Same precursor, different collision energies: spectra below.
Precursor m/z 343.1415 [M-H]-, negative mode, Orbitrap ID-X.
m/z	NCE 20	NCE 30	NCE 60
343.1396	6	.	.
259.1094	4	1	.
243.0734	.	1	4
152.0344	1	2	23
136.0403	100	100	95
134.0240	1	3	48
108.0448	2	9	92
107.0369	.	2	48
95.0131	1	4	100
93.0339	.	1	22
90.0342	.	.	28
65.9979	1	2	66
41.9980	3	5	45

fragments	136.0403 C7H6NO2-; 107.0369 C4H3N4-; 93.0339 C6H5O-; 65.9979 C3NO-; 41.9980 CNO-
formula	C17H20N4O4
smiles	Cc1noc(C2(NC(=O)Nc3ccc4c(c3)OCO4)CCCCC2)n1
